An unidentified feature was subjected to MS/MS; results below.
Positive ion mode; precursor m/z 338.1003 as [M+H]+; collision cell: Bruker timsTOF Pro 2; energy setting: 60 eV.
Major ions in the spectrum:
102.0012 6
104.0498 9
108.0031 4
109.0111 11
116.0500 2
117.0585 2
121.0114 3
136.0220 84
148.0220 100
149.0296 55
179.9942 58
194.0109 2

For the [M+H]+ case the neutral comes to 338.1003 - 1.0073 = 337.0930 Da.
Tolerance 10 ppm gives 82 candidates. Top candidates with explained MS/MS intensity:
C10H14F3N7OS -0.7 ppm, 81%
C23H15NS +1.5 ppm, 79%
C20H16FNOS -1.9 ppm, 81%
C15H16F5NS +2.0 ppm, 79%
C15H19N3O2S2 +3.4 ppm, 98%
C15H19N3O2S2 explains m/z 179.9942 as C8H6NS2+, a fragment for which C10H14F3N7OS has no subformula.
C15H19N3O2S2 is favoured by the fragmentation data (+3.4 ppm; RDBE 8).
With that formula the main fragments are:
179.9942 C8H6NS2+, loss of C7H14N2O2
149.0296 C8H7NS+, loss of C7H13N2O2S
148.0220 C8H6NS+, loss of C7H14N2O2S
136.0220 C7H6NS+, loss of C8H14N2O2S
102.0012 C3H4NOS+, loss of C12H16N2OS
Structural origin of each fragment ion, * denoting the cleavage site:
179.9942 *SCc1nc2ccccc2s1
149.0296 *Cc1nc2ccccc2s1
148.0220 *Cc1nc2ccccc2s1
136.0220 *c1nc2ccccc2s1
Match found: C15H19N3O2S2 / CC(C)NC(=O)CNC(=O)CSCc1nc2ccccc2s1
